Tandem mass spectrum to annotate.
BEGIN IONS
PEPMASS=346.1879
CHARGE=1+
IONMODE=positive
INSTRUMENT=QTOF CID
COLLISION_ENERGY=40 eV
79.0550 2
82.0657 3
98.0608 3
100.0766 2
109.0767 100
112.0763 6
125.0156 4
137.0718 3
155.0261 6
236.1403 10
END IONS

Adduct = [M+H]+
Neutral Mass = 345.1801
Precursor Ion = C17H24N5O3+
Fragments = 236.1403 C12H18N3O2+, 112.0763 C6H10NO+, 109.0767 C6H9N2+
Diagnostic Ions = 100.0766 = methylene-morpholinium
Formula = C17H23N5O3
Rdbe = 9
Groups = amide, morpholine, pyrazole
Smiles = Cc1cc(C)n(CC(=O)N2CCOC(C)C2c2nc(C3CC3)no2)n1
